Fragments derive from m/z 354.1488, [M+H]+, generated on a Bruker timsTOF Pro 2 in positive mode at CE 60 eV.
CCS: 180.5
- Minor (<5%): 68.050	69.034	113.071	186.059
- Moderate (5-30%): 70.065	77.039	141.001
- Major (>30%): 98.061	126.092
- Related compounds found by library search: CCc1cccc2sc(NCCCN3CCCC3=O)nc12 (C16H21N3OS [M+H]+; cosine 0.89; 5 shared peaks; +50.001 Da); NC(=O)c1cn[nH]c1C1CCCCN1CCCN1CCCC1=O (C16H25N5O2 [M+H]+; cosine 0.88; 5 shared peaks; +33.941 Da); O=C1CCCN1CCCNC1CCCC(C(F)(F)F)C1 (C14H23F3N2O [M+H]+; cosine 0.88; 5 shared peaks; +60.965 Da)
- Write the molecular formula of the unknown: C16H23N3O4S
- Assign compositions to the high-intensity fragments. 141.001 C6H5O2S+, 126.092 C7H12NO+, 98.061 C5H8NO+, 77.039 C6H5+, 70.065 C4H8N+
- Calc. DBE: 7
- Enter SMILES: O=C(NCCCN1CCCC1=O)NCCS(=O)(=O)c1ccccc1
